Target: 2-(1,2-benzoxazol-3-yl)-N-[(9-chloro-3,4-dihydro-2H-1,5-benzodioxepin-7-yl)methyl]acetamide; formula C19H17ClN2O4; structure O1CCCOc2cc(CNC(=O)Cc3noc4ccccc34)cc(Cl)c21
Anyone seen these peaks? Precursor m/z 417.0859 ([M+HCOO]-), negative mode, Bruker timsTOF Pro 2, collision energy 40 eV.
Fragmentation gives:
strong (>30%): 174.043 [C9H6N2O2-]
medium (5-30%): 118.030 [C7H4NO-] 132.045 [C8H6NO-] 371.079 [C19H16ClN2O4-]
weak (<5%): 210.034 [C10H9ClNO2-]
